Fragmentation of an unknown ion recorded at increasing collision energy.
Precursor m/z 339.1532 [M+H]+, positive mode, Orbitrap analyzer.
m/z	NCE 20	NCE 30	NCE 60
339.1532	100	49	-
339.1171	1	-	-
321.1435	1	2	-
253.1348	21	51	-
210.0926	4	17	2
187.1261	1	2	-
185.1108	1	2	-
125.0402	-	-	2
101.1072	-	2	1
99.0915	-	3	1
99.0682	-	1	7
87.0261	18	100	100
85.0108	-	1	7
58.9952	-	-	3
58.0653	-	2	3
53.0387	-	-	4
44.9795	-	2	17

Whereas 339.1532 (C17H24FN2O2S+) is the most intense fragment under gentle conditions, 87.0261 (C4H7S+) prevails under harsh ones.
{"fragments": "253.1348 C13H18FN2O2+; 210.0926 C11H13FNO2+; 87.0261 C4H7S+; 44.9795 CHS+", "formula": "C17H23FN2O2S", "smiles": "O=C(COc1ccccc1F)N1CCCN(C2CCSC2)CC1"}
